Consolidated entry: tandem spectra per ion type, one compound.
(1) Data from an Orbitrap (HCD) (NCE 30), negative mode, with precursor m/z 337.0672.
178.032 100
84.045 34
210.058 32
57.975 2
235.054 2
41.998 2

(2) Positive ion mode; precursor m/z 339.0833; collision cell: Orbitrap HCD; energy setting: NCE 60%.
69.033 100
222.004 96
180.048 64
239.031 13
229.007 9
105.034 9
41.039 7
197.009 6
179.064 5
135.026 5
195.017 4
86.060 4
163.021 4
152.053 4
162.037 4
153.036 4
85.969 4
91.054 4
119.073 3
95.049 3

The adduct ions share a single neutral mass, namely 338.0745 from 337.0672 as [M-H]-; 338.0760 from 339.0833 as [M+H]+.
Formula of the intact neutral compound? C15H18N2O3S2
Annotated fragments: from the [M+H]+ precursor, 239.031 C10H11N2OS2+, 222.004 C10H8NOS2+, 180.048 C9H10NOS+, 69.033 C4H5O+, 41.039 C3H5+
What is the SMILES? O=C(OC)c1c(NC(=S)NC(=O)C2CC2)sc2c1CCCC2
